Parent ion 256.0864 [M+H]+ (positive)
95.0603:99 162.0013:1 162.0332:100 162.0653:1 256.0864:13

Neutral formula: C9H13N5O2S. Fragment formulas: 162.0332 C4H8N3O2S+, 95.0603 C5H7N2+. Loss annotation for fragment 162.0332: C5H6N2. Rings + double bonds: 6. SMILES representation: Cc1[nH]ncc1CNS(=O)(=O)c1cn(C)cn1. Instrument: Orbitrap ID-X. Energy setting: NCE 15%.
